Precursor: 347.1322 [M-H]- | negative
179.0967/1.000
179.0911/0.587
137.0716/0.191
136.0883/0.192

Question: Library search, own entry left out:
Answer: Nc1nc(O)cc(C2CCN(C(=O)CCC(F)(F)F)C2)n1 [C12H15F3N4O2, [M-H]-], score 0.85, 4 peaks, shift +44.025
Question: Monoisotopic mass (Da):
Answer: 348.1398
Question: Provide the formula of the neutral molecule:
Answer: C17H18F2N4O2
Question: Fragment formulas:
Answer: 137.0716 C7H9N2O-; 136.0883 C7H10N3-
Question: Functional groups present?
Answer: amide; benzene ring; pyrrolidine; pyrimidine; aryl fluoride
Question: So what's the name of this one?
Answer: 1-[3-(2-amino-6-hydroxypyrimidin-4-yl)pyrrolidin-1-yl]-3-(2,3-difluorophenyl)propan-1-one
Question: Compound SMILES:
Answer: Nc1nc(O)cc(C2CCN(C(=O)CCc3cccc(F)c3F)C2)n1
Question: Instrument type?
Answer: Bruker timsTOF Pro 2
Question: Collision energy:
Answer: 40 eV
Question: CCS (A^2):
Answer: 190.8
